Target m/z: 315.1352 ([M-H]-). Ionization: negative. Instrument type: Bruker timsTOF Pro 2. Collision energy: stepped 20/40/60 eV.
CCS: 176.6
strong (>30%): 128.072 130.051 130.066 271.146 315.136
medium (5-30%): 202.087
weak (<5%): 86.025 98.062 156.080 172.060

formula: C17H20N2O4
fragments: 271.146 C16H19N2O2-, 130.066 C9H8N-, 130.051 C5H8NO3-, 128.072 C6H10NO2-
smiles: Cc1cccc2c(CCC(=O)N3CCOCC3C(=O)O)c[nH]c12
name: 4-[3-(7-methyl-1H-indol-3-yl)propanoyl]morpholine-3-carboxylic acid
